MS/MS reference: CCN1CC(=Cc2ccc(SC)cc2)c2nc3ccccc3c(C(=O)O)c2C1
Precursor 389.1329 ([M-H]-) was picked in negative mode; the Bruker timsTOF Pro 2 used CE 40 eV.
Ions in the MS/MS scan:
|Peak m/z|int|
|:-:|:-:|
|274.070|0.127|
|288.085|0.161|
|300.074|0.115|
|301.082|1.000|
|302.090|0.312|
|315.098|0.122|
|330.121|0.353|
|345.144|0.455|
CCS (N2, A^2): 207.4
